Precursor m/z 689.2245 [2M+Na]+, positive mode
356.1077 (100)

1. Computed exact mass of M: 333.1176
2. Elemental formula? C18H17F2NO3
3. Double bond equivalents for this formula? 10
4. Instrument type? Bruker timsTOF Pro 2
5. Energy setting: 20 eV
6. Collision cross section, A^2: 272.3
